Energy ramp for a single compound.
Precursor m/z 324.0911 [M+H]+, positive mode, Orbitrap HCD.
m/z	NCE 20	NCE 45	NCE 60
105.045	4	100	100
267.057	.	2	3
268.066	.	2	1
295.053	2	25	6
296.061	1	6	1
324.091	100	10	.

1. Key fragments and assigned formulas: 295.053 C14H9N5OS+
2. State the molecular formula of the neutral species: C16H13N5OS
3. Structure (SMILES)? CCOc1ccccc1-c1nn2c(-c3ccncc3)nnc2s1
